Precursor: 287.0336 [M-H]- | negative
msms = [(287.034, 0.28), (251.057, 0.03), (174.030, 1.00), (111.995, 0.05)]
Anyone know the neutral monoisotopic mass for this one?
288.0414
Which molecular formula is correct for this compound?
C13H9ClN4O2
Canonical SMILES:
O=C(Nc1ccc2[nH]c(=O)[nH]c2c1)c1ccncc1Cl
Which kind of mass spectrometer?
Orbitrap ID-X
CE:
20% (normalized)
